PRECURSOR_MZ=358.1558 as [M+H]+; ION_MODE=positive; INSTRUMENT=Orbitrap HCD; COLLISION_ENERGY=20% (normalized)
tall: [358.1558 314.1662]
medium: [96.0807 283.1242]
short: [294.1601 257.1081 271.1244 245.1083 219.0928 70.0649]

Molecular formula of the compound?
C19H20FN3O3
Determine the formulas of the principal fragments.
314.1662 C18H21FN3O+, 283.1242 C17H16FN2O+, 96.0807 C6H10N+
Likely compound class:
Quinoline carboxylic acids
Suggested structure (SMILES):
CN1CC2CC1CN2c1cc2c(cc1F)c(=O)c(C(=O)O)cn2C1CC1
Compound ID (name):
Danofloxacin
